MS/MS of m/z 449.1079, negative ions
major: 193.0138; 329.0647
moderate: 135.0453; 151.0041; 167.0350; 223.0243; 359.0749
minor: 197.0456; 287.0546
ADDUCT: [M-H]-
NEUTRAL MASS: 450.1162
CANDIDATE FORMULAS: C23H22ClF3N2S (+1.7 ppm), C21H22O11 (-2.3 ppm), C16H26Cl2F6O3 (-2.5 ppm), C13H20ClF5N8S (+2.5 ppm), C16H24F5N2O3PS (-3.0 ppm); 166 CHNOPSFCl formulas within 5 ppm
FORMULA: C21H22O11
FRAGMENTS: 359.0749 C18H15O8-, 329.0647 C17H13O7-, 223.0243 C10H7O6-, 193.0138 C9H5O5-, 135.0453 C8H7O2-
CLASS: Flavonoids / Flavonoid glycosides
NP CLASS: Shikimates and Phenylpropanoids > Flavonoids > Flavanones
NAME: 2-(3,4-dihydroxyphenyl)-5,7-dihydroxy-6-[3,4,5-trihydroxy-6-(hydroxymethyl)oxan-2-yl]-2,3-dihydrochromen-4-one
SMILES: O=C1CC(c2ccc(O)c(O)c2)Oc2cc(O)c(C3OC(CO)C(O)C(O)C3O)c(O)c21
MAIN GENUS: Aspalathus
INSTRUMENT: Orbitrap ID-X
COLLISION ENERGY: NCE 30
